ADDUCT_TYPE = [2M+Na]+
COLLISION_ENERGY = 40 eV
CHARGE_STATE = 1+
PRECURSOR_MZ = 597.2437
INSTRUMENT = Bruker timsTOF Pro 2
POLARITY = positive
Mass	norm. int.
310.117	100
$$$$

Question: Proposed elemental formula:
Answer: C15H17N3O3
Question: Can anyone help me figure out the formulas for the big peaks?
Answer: 310.117 C15H17N3NaO3+
